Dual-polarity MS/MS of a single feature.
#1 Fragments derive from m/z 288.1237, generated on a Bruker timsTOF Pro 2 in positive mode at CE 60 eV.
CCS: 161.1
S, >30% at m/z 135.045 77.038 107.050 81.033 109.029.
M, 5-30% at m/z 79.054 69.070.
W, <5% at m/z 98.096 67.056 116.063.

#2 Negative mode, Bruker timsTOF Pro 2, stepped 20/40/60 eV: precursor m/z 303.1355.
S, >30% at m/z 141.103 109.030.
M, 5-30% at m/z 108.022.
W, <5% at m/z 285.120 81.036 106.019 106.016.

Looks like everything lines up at 304.1430 from 288.1237 as [M+H-NH3]+; 304.1428 from 303.1355 as [M-H]- neutral.
Q: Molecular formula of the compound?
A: C16H20N2O4
Q: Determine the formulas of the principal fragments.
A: from the [M-H]- precursor, 141.103 C7H13N2O-; 109.030 C6H5O2-; 108.022 C6H4O2-
Q: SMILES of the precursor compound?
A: NC(=O)CN(C(=O)C1COc2ccccc2O1)C1CCCC1
Q: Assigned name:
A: 2-[N-cyclopentyl-1-(2,3-dihydro-1,4-benzodioxin-2-yl)formamido]acetamide
